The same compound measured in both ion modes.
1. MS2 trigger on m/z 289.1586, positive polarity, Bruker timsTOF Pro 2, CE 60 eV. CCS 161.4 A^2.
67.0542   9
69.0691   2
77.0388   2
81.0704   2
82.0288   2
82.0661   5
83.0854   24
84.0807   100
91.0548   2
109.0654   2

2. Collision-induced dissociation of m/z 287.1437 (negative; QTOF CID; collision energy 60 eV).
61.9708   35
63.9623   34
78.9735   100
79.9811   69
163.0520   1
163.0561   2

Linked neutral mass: 288.1513 from 289.1586 as [M+H]+; 288.1510 from 287.1437 as [M-H]-
formula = C13H24N2O3S
fragments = from the [M+H]+ precursor, 84.0807 C5H10N+; 83.0854 C6H11+; 82.0661 C5H8N+; 67.0542 C5H7+
smiles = C1(C(C)(C)CC(=O)N2CCCC(S(N)(=O)=O)C2)CC1
